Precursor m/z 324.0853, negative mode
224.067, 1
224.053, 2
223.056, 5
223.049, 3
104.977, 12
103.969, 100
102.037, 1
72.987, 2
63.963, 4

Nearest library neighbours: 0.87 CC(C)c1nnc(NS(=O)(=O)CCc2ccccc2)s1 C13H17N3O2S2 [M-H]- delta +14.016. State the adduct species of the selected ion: [M-H]-. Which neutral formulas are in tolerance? C12H20ClNO7 (-0.8 ppm), C14H19N3O2S2 (+2.2 ppm), C11H12FN7O4 (-2.8 ppm), C13H21ClFNO3S (+3.4 ppm), C10H19ClF3NO5 (+6.7 ppm); 62 CHNOPSFCl formulas within 10 ppm. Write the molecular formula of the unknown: C14H19N3O2S2. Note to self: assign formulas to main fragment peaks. 63.963 O2S-. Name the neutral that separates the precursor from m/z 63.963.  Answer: C14H18N3S. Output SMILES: C(C(C)c1ccccc1)S(=O)(=O)Nc1nnc(C(C)C)s1. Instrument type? Bruker timsTOF Pro 2. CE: 60 eV. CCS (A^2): 177.3.
